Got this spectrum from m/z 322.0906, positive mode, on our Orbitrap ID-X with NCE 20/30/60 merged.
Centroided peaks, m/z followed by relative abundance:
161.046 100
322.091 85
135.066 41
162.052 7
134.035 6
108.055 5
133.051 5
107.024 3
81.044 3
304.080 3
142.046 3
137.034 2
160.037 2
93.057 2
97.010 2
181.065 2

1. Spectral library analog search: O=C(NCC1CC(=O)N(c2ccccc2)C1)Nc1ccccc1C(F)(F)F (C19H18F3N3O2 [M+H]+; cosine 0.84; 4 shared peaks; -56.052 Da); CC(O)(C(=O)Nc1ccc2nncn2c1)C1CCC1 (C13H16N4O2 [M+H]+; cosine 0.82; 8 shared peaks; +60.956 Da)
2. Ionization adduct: [M+H]+
3. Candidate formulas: C14H10F3N5O (-1.3 ppm), C8H18ClF2N5O2S (-1.4 ppm), C10H17FN5O2PS (+2.7 ppm), C13H14F3NO5 (+2.9 ppm), C9H22ClFN3O2PS (-3.0 ppm); 32 CHNOPSFCl formulas within 5 ppm
4. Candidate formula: C14H10F3N5O
5. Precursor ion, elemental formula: C14H11F3N5O+
6. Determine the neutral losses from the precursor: H2O (water) to 304.080
7. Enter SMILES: O=C(Nc1cccc(C(F)(F)F)c1)Nc1cccn2ncnc12
8. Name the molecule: 3-{[1,2,4]TRIAZOLO[1,5-A]PYRIDIN-8-YL}-1-[3-(TRIFLUOROMETHYL)PHENYL]UREA
